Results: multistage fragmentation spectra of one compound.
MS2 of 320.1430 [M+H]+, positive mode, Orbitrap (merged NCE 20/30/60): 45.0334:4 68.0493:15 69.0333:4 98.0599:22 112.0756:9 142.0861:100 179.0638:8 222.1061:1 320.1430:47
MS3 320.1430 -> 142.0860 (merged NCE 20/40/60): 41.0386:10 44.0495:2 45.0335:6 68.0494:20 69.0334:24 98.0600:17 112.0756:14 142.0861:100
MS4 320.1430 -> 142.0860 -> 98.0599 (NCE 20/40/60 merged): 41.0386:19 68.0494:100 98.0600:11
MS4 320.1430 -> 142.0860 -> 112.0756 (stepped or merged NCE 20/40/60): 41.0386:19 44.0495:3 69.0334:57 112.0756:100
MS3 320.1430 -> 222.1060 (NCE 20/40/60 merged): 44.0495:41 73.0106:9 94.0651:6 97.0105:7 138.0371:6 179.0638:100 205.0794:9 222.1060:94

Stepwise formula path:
C16H22N3O2S+ -(C9H10N2S)-> C7H12NO2+ -(C2H4O)-> C5H8NO+
C16H22N3O2S+ -(C9H10N2S)-> C7H12NO2+ -(CH2O)-> C6H10NO+
C16H22N3O2S+ -(C5H6O2)-> C11H16N3S+
{"formula": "C16H21N3O2S", "smiles": "Cc1nn(CCNC(=O)C2CCOC2)c(C)c1-c1cccs1", "name": "N-{2-[3,5-dimethyl-4-(thiophen-2-yl)-1H-pyrazol-1-yl]ethyl}oxolane-3-carboxamide"}
